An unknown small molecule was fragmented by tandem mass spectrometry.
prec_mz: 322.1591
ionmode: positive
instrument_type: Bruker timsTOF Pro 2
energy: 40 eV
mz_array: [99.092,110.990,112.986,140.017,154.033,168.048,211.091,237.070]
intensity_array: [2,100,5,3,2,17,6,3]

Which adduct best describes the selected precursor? [M+H]+. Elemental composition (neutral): C16H23N3O2S. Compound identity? N-(cyclobutylmethyl)-4-(thiophene-2-carbonyl)-1,4-diazepane-1-carboxamide. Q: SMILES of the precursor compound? C1CN(C(=O)NCC2CCC2)CCN(C(=O)c2cccs2)C1.
